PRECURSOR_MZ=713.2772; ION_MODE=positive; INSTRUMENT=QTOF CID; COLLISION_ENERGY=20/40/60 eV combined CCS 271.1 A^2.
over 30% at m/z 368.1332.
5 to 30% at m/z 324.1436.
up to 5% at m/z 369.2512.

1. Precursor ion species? [2M+Na]+
2. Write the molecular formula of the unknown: C16H19N5O4
3. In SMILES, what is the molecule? CC(C)c1nc(C2(NC(=O)c3cnc(C(=O)O)cn3)CCCC2)no1
